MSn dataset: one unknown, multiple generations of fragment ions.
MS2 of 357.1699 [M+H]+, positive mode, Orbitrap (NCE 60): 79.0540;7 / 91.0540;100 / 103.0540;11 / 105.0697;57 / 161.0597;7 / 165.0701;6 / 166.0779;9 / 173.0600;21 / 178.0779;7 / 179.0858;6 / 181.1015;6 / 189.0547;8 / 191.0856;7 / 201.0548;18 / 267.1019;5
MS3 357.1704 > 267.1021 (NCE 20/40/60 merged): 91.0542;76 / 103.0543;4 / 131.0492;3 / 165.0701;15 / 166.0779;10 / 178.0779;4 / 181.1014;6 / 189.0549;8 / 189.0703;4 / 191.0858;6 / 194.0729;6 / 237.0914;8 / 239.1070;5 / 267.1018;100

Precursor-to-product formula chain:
C21H25O5+ -(C4H10O2)-> C17H15O3+
Predicted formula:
C21H24O5
Translate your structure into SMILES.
COc1cc(CCc2ccccc2)c(C(=O)O)c2c1CC(C(C)(C)O)O2
